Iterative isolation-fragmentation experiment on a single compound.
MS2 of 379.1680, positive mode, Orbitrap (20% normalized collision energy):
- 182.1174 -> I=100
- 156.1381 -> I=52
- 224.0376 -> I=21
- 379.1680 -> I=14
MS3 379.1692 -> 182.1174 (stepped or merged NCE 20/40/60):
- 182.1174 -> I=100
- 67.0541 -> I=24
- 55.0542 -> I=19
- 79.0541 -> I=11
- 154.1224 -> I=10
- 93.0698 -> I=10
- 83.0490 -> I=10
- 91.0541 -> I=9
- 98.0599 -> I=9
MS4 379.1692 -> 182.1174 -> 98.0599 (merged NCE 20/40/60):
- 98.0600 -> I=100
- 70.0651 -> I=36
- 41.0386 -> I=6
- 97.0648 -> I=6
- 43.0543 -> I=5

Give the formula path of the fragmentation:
C19H27N2O4S+ -(C9H11NO2S)-> C10H16NO2+ -(C5H8O)-> C5H8NO+
ADDUCT: [M+H]+
FORMULA: C19H26N2O4S
SMILES: O=C(Nc1cc2c(cc1SC)OCCO2)N1CCC(C2CCOCC2)C1
